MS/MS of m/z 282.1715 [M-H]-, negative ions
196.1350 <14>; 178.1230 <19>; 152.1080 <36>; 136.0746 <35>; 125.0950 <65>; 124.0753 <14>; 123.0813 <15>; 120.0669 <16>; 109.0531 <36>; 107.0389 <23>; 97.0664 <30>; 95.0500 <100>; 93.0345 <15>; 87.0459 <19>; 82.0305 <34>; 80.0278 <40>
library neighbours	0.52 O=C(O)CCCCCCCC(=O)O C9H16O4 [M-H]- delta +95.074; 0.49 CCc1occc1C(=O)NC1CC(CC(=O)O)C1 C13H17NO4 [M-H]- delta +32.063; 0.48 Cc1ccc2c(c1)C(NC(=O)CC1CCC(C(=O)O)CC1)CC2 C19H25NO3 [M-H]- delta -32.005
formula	C15H25NO4
precursor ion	C15H24NO4-
fragments	152.1080 C9H14NO-; 136.0746 C8H10NO-; 125.0950 C8H13O-; 109.0531 C6H7NO-; 97.0664 C6H9O-; 95.0500 C6H7O-; 82.0305 C4H4NO-; 80.0278 C5H4O-
smiles	CC1C(C)OC(C)C1C(=O)N(CC(C)C(=O)O)C1CC1
instrument	Bruker timsTOF Pro 2
collision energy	60 eV
ccs	169.4
